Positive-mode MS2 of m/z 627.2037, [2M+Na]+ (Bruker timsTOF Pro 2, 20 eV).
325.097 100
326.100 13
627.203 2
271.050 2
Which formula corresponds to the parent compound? C16H15FN2O3
